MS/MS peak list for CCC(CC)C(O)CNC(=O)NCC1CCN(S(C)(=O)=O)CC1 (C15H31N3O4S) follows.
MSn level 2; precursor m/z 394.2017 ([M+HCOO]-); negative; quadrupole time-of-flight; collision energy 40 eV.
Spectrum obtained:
Low abundance (up to 5%): 63.9624 [O2S-]
Less abundant (5 to 30%): 78.9855 [CH3O2S-] 78.9907 217.0639 [C8H13N2O3S-]
Abundant (over 30%): 156.1022 [C8H14NO2-] 191.0859 [C7H15N2O2S-]
Ion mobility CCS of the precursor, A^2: 193.7
